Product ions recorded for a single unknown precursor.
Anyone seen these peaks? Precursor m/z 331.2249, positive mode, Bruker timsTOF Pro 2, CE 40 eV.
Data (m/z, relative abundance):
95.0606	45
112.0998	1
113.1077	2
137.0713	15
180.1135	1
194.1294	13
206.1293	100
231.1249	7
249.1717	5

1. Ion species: [M+H]+
2. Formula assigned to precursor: C17H27N6O+
3. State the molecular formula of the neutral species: C17H26N6O
4. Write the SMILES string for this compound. CCCc1cc(C(=O)N2CCCN(Cc3nccn3C)CC2)[nH]n1
